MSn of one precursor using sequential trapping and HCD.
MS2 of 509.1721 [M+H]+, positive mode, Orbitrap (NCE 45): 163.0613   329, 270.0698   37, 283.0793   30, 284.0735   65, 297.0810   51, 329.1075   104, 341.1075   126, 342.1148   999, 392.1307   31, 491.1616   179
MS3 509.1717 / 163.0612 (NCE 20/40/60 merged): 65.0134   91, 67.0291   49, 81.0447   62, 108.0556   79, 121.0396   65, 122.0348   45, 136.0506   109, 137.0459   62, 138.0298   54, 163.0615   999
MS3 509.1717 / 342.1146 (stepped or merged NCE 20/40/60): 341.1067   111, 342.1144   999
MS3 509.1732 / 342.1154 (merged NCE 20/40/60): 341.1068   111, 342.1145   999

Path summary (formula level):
C23H25N8O4S+, minus C16H18N4O3S gives C7H7N4O+
Formula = C23H24N8O4S
Class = Pyrimidines and pyrimidine derivatives
Smiles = CN(Cc1cc2nc(-c3ccc(OC)nc3)nc(N3CCOCC3)c2s1)c1ncc(C(=O)NO)cn1
